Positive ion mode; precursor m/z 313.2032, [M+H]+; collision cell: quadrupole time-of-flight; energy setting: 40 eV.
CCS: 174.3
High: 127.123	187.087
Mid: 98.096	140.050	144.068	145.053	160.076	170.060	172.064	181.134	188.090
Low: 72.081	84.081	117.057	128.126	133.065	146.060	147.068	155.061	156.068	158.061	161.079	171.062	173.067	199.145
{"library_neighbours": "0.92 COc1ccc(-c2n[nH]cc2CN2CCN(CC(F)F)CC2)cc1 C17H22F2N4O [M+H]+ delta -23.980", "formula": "C18H24N4O", "smiles": "COc1ccc(-c2n[nH]cc2CN2CCN(C3CC3)CC2)cc1"}
